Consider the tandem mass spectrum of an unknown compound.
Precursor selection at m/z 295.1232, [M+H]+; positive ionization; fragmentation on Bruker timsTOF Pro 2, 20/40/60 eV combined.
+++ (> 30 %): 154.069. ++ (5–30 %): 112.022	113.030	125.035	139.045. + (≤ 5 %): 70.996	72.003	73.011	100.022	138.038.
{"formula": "C13H18N4O2S", "smiles": "CCC(C)(NC(=O)Nc1cc(C)on1)c1nc(C)cs1"}
